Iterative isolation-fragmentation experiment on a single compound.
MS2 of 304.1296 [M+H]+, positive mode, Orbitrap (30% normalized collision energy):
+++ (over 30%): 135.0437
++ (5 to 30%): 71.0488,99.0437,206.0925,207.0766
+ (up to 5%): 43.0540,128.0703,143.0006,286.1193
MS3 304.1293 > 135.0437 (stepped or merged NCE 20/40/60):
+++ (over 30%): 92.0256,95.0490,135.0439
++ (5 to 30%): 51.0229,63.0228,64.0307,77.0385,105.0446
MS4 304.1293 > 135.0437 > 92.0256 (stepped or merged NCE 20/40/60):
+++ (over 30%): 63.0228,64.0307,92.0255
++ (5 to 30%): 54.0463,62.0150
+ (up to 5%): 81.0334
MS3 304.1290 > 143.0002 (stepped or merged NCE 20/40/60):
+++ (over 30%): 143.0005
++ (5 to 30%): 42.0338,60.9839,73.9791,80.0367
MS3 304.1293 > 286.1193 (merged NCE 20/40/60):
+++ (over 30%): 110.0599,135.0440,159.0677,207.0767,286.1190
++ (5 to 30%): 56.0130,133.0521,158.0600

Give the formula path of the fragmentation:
C15H18N3O4+ -(C7H17N2O2)-> C8HNO2+
C15H18N3O4+ -(H2O)-> C15H16N3O3+
- From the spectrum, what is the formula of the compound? C15H17N3O4
- Suggested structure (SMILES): COc1ccc(-c2nc(CNC(=O)C3CCOC3)no2)cc1
- Identify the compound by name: N-{[5-(4-METHOXYPHENYL)-1,2,4-OXADIAZOL-3-YL]METHYL}OXOLANE-3-CARBOXAMIDE
